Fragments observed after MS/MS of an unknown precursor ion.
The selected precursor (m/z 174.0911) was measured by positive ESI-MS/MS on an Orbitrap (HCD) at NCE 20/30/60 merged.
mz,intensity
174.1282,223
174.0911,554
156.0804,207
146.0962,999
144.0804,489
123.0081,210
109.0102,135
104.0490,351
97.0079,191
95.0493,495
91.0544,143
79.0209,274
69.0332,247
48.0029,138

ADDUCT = [M+H-H2O]+
FRAGMENTS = 146.0962 C10H12N+, 144.0804 C10H10N+, 104.0490 C7H6N+
FORMULA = C11H13NO2
SMILES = O=C(O)C1CCN(c2ccccc2)C1
